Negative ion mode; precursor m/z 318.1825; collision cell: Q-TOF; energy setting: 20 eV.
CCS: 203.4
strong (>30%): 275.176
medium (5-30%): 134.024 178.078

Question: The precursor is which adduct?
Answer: [M-H]-
Question: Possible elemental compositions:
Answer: C17H25N3O3 (+0.6 ppm), C15H22FN7 (-7.2 ppm), C15H24F3N3O (+8.2 ppm); 16 CHNOPSFCl formulas within 10 ppm
Question: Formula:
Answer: C17H25N3O3
Question: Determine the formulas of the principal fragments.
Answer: 275.176 C16H23N2O2-, 134.024 C7H4NO2-
Question: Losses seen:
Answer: CHNO (isocyanic acid) to 275.176
Question: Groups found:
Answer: amide; urea; benzene ring
Question: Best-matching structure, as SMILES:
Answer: C(N)(=O)NC(C)C(=O)Nc1ccc(OCC2CCCCC2)cc1
